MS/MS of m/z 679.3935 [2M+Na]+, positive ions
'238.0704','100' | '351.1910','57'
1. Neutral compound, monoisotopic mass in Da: 328.2012
2. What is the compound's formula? C17H24N6O
3. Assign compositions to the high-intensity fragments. 351.1910 C17H24N6NaO+; 238.0704 C10H9N5NaO+
4. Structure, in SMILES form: Cc1cc(C)nc(-n2nccc2NC(=O)N2CC(C)CC2(C)C)n1
5. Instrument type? Bruker timsTOF Pro 2
6. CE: 60 eV
7. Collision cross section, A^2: 277.2
